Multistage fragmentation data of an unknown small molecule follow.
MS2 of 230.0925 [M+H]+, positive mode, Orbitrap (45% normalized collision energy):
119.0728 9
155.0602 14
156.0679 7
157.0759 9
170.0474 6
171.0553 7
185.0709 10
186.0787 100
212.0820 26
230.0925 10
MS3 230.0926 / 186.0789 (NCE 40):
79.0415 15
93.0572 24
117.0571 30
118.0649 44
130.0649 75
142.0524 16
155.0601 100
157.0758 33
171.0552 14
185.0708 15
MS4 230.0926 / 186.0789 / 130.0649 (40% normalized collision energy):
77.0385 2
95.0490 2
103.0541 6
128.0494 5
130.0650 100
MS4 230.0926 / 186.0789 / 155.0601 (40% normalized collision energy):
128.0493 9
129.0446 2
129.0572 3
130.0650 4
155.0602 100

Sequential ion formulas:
C12H12N3O2+, minus CH2NO gives C11H10N2O+, minus CH3O gives C10H7N2+
{"formula": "C12H11N3O2", "class": "Pyridines and derivatives", "np_class": "Alkaloids; Nicotinic acid alkaloids", "smiles": "COc1cc(C=NO)nc(-c2ccccn2)c1", "name": "(E)-4-Methoxy(2,2'-bipyridine)-6-carboxaldehyde oxime", "main_family": "Streptomycetaceae"}
